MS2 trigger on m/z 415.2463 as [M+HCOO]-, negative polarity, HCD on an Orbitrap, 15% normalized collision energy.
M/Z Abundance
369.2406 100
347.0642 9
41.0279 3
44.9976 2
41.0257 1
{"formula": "C20H30N6O"}
